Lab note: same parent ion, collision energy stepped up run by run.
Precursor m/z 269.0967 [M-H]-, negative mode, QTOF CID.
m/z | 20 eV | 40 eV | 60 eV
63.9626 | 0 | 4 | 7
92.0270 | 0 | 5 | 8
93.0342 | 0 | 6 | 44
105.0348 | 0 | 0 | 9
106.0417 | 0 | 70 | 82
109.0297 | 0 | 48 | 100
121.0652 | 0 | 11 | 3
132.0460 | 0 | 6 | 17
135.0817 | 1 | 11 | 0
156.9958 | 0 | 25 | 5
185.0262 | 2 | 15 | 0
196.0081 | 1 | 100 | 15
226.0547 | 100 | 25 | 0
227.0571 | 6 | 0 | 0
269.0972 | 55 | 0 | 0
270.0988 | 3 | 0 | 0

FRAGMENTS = 226.0547 C10H12NO3S-; 196.0081 C8H6NO3S-; 185.0262 C8H9O3S-; 156.9958 C6H5O3S-; 121.0652 C8H9O-; 106.0417 C7H6O-; 93.0342 C6H5O-
FORMULA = C12H18N2O3S
SMILES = CCOc1cccc(S(=O)(=O)NC2CC(N)C2)c1
NAME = 3-ethoxy-N-[(1r,3r)-3-aminocyclobutyl]benzene-1-sulfonamide
